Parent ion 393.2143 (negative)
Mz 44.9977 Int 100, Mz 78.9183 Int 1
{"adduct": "[M+HCOO]-", "formula": "C18H28N4O3", "smiles": "O=C(C(O)C1CCOCC1)N1CCC(c2nnc3n2CCCC3)CC1", "instrument": "Orbitrap ID-X", "collision_energy": "stepped or merged NCE 15/20/60"}
